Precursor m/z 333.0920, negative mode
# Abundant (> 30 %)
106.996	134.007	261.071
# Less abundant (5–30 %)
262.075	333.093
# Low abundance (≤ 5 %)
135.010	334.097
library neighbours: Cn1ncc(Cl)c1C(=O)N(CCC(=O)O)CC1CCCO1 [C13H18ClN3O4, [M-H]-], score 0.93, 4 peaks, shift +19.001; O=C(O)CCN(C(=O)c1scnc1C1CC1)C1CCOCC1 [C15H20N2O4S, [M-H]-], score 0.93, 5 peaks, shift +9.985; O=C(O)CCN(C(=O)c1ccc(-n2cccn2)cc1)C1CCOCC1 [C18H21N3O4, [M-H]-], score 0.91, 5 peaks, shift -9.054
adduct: [M-H]-
neutral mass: 334.0987
formula: C16H18N2O4S
fragments: 261.071 C13H13N2O2S-; 134.007 C7H4NS-
smiles: O=C(O)CCN(C(=O)c1cccc2scnc12)C1CCOCC1
instrument: Bruker timsTOF Pro 2
collision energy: stepped 20/40/60 eV
ccs: 183.5
